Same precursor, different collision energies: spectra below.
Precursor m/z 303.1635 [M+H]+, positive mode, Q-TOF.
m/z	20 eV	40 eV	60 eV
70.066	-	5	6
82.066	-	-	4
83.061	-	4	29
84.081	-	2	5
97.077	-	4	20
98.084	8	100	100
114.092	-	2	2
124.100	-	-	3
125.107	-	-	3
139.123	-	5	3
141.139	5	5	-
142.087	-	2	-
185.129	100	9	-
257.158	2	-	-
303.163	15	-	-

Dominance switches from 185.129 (C9H17N2O2+) to 98.084 (C5H10N2+) across the collision energy range.
{"fragments": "185.129 C9H17N2O2+; 98.084 C5H10N2+; 97.077 C5H9N2+; 83.061 C4H7N2+", "formula": "C13H20F2N4O2", "smiles": "CCC(C(=O)O)N1CCN(Cc2nccn2C(F)F)CC1", "name": "2-(4-{[1-(difluoromethyl)-1H-imidazol-2-yl]methyl}piperazin-1-yl)butanoic acid"}
